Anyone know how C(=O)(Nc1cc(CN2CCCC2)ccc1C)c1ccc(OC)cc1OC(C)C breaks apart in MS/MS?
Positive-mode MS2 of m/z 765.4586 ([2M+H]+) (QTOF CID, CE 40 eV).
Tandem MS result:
LARGE (>30%):
383.234 [C23H31N2O3+]
MEDIUM (5-30%):
312.160 [C19H22NO3+]
SMALL (<5%):
193.087 [C11H13O3+]
Ion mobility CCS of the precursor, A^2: 271.8
